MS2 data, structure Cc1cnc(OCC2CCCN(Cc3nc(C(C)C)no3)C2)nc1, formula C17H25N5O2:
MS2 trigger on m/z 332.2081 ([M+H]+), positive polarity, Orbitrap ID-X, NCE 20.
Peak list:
peak_list = [
    (140.0500, 36),
    (180.1130, 37),
    (193.1332, 117),
    (220.1140, 62),
    (220.1443, 560),
    (222.1599, 999),
    (332.2096, 57, "C17H26N5O2+")
]
